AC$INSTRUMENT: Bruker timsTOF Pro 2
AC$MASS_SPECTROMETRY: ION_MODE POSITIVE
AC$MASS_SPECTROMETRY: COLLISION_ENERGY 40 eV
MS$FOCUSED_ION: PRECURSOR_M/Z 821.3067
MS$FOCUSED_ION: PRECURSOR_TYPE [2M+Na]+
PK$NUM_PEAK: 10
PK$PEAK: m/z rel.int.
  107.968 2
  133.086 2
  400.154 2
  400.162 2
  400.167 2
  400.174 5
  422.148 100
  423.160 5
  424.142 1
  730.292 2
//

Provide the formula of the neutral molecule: C24H21N3O3. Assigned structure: O=C(Nc1ccccc1N1CCOCC1)c1ccc2noc(-c3ccccc3)c2c1. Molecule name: N-[2-(morpholin-4-yl)phenyl]-3-phenyl-2,1-benzoxazole-5-carboxamide.
